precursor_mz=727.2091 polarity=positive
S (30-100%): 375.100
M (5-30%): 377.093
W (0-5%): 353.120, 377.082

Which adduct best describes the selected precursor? [2M+Na]+. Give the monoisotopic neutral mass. 352.1093. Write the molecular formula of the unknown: C16H20N2O5S. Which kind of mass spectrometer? Bruker timsTOF Pro 2. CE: 20 eV. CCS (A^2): 261.1.
